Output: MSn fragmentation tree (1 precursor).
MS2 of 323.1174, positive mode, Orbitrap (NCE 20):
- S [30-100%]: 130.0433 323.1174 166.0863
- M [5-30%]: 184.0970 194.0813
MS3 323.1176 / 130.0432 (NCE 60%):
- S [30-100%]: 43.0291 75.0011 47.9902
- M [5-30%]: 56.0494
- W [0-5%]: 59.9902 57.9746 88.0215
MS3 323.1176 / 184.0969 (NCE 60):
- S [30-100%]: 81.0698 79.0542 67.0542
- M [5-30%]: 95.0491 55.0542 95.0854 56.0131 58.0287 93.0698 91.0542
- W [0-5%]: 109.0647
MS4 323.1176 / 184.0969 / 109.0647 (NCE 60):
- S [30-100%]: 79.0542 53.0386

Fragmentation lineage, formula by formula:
C14H19N4O3S+, minus C10H11NO3 gives C4H8N3S+
- Adduct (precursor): [M+H]+
- What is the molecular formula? C14H18N4O3S
- Can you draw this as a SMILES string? CCc1nnc(NC(=O)CN2C(=O)C3CCCCC3C2=O)s1
